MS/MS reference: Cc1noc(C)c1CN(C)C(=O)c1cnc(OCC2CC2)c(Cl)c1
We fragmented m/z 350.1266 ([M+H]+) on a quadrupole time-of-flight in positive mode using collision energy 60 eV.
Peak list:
{"peaks": [[68.050, 44, "C4H6N+"], [72.984, 39], [82.065, 21, "C5H8N+"], [99.996, 14, "C4H3ClN+"], [106.030, 10, "C6H4NO+"], [110.061, 10, "C6H8NO+"], [111.995, 10, "C5H3ClN+"], [127.990, 60, "C5H3ClNO+"], [133.040, 11, "C7H5N2O+"], [153.993, 22, "C6H3ClN2O+"], [155.985, 100, "C6H3ClNO2+"], [169.017, 59, "C7H6ClN2O+"], [187.027, 12, "C7H8ClN2O2+"]]}
CCS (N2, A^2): 186.2
